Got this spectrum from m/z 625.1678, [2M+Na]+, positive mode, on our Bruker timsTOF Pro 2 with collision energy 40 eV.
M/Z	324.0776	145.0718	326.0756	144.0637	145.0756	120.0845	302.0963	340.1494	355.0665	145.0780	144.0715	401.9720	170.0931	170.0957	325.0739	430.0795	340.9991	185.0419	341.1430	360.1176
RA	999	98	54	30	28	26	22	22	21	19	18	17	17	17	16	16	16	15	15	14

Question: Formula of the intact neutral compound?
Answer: C15H15N3O2S
Question: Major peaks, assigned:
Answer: 324.0776 C15H15N3NaO2S+
Question: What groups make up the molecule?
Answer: nitrile, sulfonamide, benzene ring, pyridine
Question: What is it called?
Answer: 1-(4-cyanophenyl)-N-(4,6-dimethylpyridin-2-yl)methanesulfonamide
Question: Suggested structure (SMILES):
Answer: Cc1cc(C)nc(NS(=O)(=O)Cc2ccc(C#N)cc2)c1
